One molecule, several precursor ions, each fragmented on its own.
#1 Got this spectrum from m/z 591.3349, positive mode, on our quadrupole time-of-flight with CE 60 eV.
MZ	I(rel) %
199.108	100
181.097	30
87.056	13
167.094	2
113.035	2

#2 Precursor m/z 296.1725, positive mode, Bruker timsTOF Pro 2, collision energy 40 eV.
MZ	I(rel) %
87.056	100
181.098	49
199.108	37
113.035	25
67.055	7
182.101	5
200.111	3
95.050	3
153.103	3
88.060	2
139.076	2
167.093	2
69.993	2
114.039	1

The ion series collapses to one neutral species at 295.1638 from 591.3349 as [2M+H]+; 295.1652 from 296.1725 as [M+H]+.
Q: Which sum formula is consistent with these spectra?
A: C13H21N5O3
Q: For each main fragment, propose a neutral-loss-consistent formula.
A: from the [2M+H]+ precursor, 199.108 C9H15N2O3+; 181.097 C9H13N2O2+; 87.056 C3H7N2O+
Q: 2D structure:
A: O=C(NCCn1cnnc1CC)NC1CCC(C(=O)O)C1
